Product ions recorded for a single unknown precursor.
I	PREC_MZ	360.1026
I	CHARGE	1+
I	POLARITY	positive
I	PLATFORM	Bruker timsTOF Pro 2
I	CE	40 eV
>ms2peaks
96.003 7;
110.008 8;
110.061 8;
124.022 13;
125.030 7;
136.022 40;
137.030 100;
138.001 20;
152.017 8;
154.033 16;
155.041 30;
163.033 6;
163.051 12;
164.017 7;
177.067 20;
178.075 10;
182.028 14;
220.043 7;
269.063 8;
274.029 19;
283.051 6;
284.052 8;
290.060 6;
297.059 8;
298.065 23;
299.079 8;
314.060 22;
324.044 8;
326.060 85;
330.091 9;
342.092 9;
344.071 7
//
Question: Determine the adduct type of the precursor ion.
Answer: [M+H]+
Question: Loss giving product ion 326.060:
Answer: CH6O
Question: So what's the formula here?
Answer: C17H17N3O4S
Question: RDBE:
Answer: 11
Question: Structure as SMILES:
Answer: COc1ccc(-c2noc(-c3cnc(C4CCCO4)s3)n2)cc1OC
